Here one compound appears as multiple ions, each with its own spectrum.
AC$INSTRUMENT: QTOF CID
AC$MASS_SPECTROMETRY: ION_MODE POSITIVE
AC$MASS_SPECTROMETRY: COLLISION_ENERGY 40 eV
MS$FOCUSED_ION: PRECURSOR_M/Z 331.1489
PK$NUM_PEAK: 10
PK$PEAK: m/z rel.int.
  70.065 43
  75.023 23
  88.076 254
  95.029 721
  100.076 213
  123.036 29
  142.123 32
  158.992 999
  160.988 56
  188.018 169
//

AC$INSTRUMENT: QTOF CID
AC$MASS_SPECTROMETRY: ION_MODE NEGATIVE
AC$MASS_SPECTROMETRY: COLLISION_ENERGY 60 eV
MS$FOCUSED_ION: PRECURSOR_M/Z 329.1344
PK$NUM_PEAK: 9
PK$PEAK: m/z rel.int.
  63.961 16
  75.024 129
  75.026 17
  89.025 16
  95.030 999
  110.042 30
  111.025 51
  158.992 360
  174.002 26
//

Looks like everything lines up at 330.1416 from 331.1489 as [M+H]+, 330.1417 from 329.1344 as [M-H]- neutral.
formula	C15H23FN2O3S
fragments	from the [M+H]+ precursor, 188.018 C7H7FNO2S+, 158.992 C6H4FO2S+, 100.076 C5H10NO+, 95.029 C6H4F+, 88.076 C4H10NO+
smiles	CC(C)C(CNS(=O)(=O)c1cccc(F)c1)N1CCOCC1
name	3-fluoro-N-[3-methyl-2-(morpholin-4-yl)butyl]benzene-1-sulfonamide
